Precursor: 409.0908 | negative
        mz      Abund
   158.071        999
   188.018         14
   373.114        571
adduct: [M+Cl]-
neutral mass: 374.1213
formula: C18H19FN4O2S
fragments: 373.114 C18H18FN4O2S-
neutral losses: ClH (hydrogen chloride) to 373.114
smiles: Cc1cc(F)ccc1S(=O)(=O)NCCn1nc(-c2cccnc2)cc1C
instrument: Orbitrap ID-X
collision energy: merged NCE 15/20/60
